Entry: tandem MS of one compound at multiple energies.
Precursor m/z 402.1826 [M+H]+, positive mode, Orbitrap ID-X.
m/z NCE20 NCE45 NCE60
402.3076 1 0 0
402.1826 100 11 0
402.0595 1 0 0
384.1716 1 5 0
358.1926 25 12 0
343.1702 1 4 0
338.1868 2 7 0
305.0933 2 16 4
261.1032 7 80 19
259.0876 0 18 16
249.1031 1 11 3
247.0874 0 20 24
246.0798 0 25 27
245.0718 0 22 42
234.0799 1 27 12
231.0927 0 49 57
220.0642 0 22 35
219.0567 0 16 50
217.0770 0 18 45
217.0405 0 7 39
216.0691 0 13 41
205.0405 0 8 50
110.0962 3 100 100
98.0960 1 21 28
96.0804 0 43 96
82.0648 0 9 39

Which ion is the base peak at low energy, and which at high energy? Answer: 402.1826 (C21H25FN3O4+) and 110.0962 (C7H12N+), respectively.
{"fragments": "358.1926 C20H25FN3O2+; 305.0933 C15H14FN2O4+; 261.1032 C14H14FN2O2+; 259.0876 C14H12FN2O2+; 249.1031 C13H14FN2O2+; 247.0874 C13H12FN2O2+; 246.0798 C13H11FN2O2+; 245.0718 C13H10FN2O2+", "formula": "C21H24FN3O4", "smiles": "COc1c(N2CC3CCCNC3C2)c(F)cc2c(=O)c(C(=O)O)cn(C3CC3)c12", "name": "Moxifloxacin"}
